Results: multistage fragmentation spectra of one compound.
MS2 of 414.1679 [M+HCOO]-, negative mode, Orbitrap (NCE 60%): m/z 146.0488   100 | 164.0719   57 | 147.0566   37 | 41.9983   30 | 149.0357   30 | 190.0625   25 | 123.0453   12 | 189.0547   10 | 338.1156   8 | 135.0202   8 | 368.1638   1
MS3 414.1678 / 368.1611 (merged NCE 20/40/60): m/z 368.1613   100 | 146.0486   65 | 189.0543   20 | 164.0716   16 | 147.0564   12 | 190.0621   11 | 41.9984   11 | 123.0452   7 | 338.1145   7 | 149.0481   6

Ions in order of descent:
C21H24N3O6-, minus CH2O2 gives C20H22N3O4-
1. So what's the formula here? C20H23N3O4
2. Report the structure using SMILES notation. COc1cc(C)c(C(C)NC(=O)c2ccc3[nH]c(=O)n(C)c3c2)cc1OC
